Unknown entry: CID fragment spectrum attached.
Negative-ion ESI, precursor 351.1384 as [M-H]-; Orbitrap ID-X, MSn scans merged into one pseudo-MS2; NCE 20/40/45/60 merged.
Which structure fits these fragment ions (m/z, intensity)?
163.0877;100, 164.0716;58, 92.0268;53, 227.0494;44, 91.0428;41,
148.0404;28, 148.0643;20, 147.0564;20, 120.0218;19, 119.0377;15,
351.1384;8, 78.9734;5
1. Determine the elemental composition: C17H24N2O4S
2. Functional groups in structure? amide, sulfonamide, benzene ring
3. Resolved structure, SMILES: CN(C)C(=O)c1ccc(S(=O)(=O)NC(=O)C2C(C)(C)C2(C)C)cc1
